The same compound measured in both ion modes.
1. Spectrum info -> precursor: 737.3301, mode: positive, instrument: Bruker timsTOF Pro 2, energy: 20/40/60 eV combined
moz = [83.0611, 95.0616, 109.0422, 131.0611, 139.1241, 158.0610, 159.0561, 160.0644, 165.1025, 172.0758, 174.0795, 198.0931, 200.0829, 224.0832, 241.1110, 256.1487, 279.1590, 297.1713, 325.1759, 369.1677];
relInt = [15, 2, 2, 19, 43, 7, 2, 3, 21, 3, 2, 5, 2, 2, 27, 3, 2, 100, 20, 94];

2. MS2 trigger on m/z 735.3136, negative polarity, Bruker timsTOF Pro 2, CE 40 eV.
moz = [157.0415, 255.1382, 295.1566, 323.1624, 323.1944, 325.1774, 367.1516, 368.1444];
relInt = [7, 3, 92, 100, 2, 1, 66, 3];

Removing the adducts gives 368.1614 from 737.3301 as [2M+H]+, 368.1604 from 735.3136 as [2M-H]-.
Q: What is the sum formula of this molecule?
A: C18H20N6O3
Q: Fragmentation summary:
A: from the [2M+H]+ precursor, 369.1677 C18H21N6O3+, 165.1025 C9H13N2O+, 139.1241 C8H15N2+, 131.0611 C8H7N2+, 83.0611 C4H7N2+
Q: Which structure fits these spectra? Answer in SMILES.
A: Cn1nc(C(C)(C)C)cc1C(=O)Nc1cccc(-n2cc(C(=O)O)nn2)c1
